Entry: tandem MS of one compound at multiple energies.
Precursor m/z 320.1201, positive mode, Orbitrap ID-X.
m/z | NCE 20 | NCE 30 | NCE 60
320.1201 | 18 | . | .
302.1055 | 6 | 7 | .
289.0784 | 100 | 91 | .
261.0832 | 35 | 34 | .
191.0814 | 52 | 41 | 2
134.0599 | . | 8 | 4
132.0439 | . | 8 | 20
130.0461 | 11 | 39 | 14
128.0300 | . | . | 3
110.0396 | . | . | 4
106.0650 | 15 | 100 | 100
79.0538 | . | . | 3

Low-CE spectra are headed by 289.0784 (C15H11F2N2O2+); high-CE spectra are headed by 106.0650 (C7H8N+).
{"adduct": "[M+H]+", "fragments": "289.0784 C15H11F2N2O2+; 261.0832 C14H11F2N2O+; 191.0814 C10H11N2O2+; 132.0439 C8H6NO+; 130.0461 C6H6F2N+; 106.0650 C7H8N+", "formula": "C16H15F2N3O2", "smiles": "CNC(=O)Cc1ccc(NC(=O)Nc2c(F)cccc2F)cc1"}
